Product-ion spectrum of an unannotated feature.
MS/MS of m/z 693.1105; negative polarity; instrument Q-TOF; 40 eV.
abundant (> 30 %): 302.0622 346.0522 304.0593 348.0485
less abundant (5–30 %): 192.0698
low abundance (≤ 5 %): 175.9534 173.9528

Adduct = [2M-H]-
Precursor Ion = C28H35Cl2N2O10S2-
Formula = C14H18ClNO5S
Groups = carboxylic acid; sulfonamide; benzene ring; aryl chloride
Smiles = CC1CCN(S(=O)(=O)c2cc(Cl)cc(C(=O)O)c2)CC(C)O1
